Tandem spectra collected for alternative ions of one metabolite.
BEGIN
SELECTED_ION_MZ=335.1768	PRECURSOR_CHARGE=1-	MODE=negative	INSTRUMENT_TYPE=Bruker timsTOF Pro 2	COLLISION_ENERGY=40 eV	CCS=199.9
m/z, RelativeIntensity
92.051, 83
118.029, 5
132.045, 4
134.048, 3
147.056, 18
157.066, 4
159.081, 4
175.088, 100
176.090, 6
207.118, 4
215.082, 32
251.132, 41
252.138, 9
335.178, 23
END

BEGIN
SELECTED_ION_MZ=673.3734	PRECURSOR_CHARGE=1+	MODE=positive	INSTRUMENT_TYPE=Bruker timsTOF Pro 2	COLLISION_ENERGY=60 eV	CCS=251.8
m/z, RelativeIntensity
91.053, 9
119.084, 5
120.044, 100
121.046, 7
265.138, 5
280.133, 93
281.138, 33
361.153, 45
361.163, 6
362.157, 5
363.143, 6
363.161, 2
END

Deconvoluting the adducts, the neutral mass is 336.1841 from 335.1768 as [M-H]-, 336.1831 from 673.3734 as [2M+H]+.
Formula	C21H24N2O2
Fragments	from the [M-H]- precursor, 251.132 C17H17NO-, 215.082 C12H11N2O2-, 175.088 C10H11N2O-, 147.056 C8H7N2O-, 92.051 C6H6N-
Smiles	Cc1ccc(CCC(=O)Nc2ccc(C(=O)NC3CC3)cc2)c(C)c1
